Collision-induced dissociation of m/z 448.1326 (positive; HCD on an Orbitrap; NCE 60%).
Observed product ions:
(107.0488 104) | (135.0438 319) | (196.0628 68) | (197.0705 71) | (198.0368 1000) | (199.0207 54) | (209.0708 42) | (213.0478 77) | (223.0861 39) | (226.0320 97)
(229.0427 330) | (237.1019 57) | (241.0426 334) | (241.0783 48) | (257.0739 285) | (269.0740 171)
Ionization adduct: [M+H]+
Identify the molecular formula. C24H21N3O4S
Identify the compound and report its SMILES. O1c2ccccc2OCC1C(=O)NCc1ccc2c(c1)Sc1ncccc1C(=O)N2CC
